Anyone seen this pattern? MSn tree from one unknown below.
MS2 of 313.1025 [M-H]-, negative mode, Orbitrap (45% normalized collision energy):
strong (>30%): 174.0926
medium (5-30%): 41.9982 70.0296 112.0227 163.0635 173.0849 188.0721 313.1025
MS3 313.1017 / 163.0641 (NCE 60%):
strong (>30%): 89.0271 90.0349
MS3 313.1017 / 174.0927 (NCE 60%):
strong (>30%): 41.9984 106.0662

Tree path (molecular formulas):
C17H17N2O2S-, minus C8H8NS gives C9H9NO2-
C17H17N2O2S-, minus C6H5NOS gives C11H12NO-
What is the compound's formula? C17H18N2O2S
Propose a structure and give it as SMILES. O=C(Cc1ccc(NC(=O)C2CC2)cc1)NCc1cccs1
